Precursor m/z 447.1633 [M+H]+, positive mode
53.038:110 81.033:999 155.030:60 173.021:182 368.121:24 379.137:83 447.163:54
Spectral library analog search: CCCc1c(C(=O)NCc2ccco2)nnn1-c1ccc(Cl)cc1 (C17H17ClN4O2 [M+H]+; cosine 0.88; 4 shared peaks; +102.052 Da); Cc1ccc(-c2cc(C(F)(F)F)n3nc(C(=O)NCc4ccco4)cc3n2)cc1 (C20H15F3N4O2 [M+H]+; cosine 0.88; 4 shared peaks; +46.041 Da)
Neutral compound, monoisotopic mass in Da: 446.1566
Which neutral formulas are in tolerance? C27H24ClFN2O (-0.2 ppm), C20H18N10O3 (-0.7 ppm), C20H23F5N4S (-0.8 ppm), C22H21F3N4O3 (-1.2 ppm); 122 CHNOPSFCl formulas within 5 ppm
Which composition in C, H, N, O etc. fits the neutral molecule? C22H21F3N4O3
Major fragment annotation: 379.137 C18H18F3N4O2+; 173.021 C8H4F3O+; 155.030 C8H5F2O+; 81.033 C5H5O+; 53.038 C4H5+
2D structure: O=C(NCc1ccco1)c1cc(C2CCN(C(=O)c3cccc(C(F)(F)F)c3)CC2)[nH]n1
Which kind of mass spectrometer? Orbitrap ID-X, MSn scans merged into one pseudo-MS2
Collision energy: stepped or merged NCE 15/20/40/60
